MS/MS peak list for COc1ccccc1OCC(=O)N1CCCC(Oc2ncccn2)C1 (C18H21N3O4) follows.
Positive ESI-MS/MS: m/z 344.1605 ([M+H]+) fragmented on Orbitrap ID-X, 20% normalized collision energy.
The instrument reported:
# intense
248.128 [C14H18NO3+]
# moderate
84.081 [C5H10N+],220.133 [C13H18NO2+],125.060 [C7H9O2+],194.081 [C10H12NO3+]
# faint
96.081 [C6H10N+],137.060 [C8H9O2+]
